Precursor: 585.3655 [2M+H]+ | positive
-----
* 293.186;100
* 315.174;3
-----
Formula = C16H24N2O3
Precursor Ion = C32H49N4O6+
Instrument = Bruker timsTOF Pro 2
Collision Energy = 20 eV
Ccs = 228.2
